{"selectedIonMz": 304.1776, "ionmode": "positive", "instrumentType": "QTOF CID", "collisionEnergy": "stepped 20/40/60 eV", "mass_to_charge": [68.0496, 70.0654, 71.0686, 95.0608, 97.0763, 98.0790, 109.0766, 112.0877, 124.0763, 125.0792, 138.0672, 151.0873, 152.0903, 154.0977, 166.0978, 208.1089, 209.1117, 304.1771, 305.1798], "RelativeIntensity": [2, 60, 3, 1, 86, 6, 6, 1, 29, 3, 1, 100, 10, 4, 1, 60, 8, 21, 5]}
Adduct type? [M+H]+
Write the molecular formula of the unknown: C15H21N5O2
Identify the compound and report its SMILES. n1(CCC(=O)N2CCCC2c2noc(C)n2)nc(C)cc1C
